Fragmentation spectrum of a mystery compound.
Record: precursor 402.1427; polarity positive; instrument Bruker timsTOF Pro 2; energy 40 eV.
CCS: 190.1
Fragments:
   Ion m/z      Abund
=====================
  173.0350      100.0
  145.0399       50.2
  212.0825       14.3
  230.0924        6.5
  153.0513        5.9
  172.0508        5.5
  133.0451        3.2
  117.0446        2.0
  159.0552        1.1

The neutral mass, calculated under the [M+H]+ assumption, is 402.1427 - 1.0073 = 401.1354 Da.
Formula: C21H18F3N3O2, +0.8 ppm, RDBE 13 (one of 139 candidates at 10 ppm).
Assigned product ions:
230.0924 C12H12N3O2+, loss of C9H7F3
173.0350 C9H5N2O2+, loss of C12H14F3N
172.0508 C9H6N3O+, loss of C12H13F3O
153.0513 C9H7F2+, loss of C12H12FN3O2
145.0399 C8H5N2O+, loss of C13H14F3NO
133.0451 C9H6F+, loss of C12H13F2N3O2
Putative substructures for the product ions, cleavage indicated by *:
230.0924 *N(C(=O)c1n[nH]c2ccccc2c1=O)C1CC1
173.0350 *C(=O)c1n[nH]c2ccccc2c1=O
145.0399 *c1n[nH]c2ccccc2c1=O
Assigned: N-cyclopropyl-4-oxo-N-{1-[3-(trifluoromethyl)phenyl]ethyl}-1,4-dihydrocinnoline-3-carboxamide / C21H18F3N3O2 / CC(c1cccc(C(F)(F)F)c1)N(C(=O)c1n[nH]c2ccccc2c1=O)C1CC1
